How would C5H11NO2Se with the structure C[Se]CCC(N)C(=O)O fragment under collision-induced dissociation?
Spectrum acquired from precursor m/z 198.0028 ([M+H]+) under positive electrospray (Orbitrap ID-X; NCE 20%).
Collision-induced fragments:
LARGE | 56.0492 [C3H6N+] 108.9547 [C2H5Se+] 151.9968 [C4H10NSe+] 180.9758 [C5H9O2Se+]
MEDIUM | 102.0545 [C4H8NO2+] 134.9703 [C4H7Se+]
